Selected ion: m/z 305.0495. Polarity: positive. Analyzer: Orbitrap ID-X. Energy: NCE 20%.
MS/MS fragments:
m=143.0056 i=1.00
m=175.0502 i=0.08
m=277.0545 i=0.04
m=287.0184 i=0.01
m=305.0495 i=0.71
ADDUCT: [M+H]+
NEUTRAL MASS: 304.0415
CANDIDATE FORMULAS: C8H10ClFN8S (+0.2 ppm), C10H7F3N4O4 (+0.9 ppm), C8H9F5N4OS (+1.6 ppm), C6H12ClF2N6O2P (+2.1 ppm), C15H10ClFN2O2 (+2.4 ppm); 33 CHNOPSFCl formulas within 5 ppm
FORMULA: C15H10ClFN2O2
FRAGMENTS: 277.0545 C14H11ClFN2O+, 175.0502 C9H7N2O2+, 143.0056 C7H5ClF+
NEUTRAL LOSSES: CO (carbon monoxide) to 277.0545
SMILES: c1ccc(F)c(Cn2nc(-c3ccco3)ccc2=O)c1Cl
